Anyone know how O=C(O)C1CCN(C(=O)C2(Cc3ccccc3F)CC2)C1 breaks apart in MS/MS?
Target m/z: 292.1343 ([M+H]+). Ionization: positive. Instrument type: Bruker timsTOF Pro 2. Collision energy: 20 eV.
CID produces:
70.066 = 2.3 C4H8N+
98.060 = 4.3 C5H8NO+
109.045 = 6.4 C7H6F+
114.055 = 3.3 C5H8NO2+
116.071 = 2.5 C5H10NO2+
124.040 = 2.7
142.050 = 35.6 C6H8NO3+
149.077 = 32.4 C10H10F+
177.072 = 100.0 C11H10FO+
222.094 = 2.7 C12H13FNO2+
264.140 = 3.9 C15H19FNO2+
292.135 = 70.5 C16H19FNO3+
CCS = 161.1
